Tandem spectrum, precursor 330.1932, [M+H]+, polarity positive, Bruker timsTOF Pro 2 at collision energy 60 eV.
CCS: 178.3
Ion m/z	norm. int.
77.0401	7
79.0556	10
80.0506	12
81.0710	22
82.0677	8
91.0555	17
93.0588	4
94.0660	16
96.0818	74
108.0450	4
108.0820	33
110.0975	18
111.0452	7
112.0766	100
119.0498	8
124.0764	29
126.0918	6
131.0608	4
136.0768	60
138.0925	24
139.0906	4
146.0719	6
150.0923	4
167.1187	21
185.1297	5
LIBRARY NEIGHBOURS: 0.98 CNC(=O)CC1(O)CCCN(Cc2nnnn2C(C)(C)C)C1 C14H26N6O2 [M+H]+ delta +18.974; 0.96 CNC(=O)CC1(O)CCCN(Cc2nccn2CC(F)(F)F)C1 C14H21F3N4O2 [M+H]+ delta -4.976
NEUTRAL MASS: 329.1852
FORMULA: C17H23N5O2
PRECURSOR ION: C17H24N5O2+
FRAGMENTS: 136.0768 C8H10NO+, 124.0764 C7H10NO+, 112.0766 C6H10NO+, 108.0820 C7H10N+, 96.0818 C6H10N+
SMILES: CNC(=O)CC1(O)CCCN(Cc2ncnn2-c2ccccc2)C1
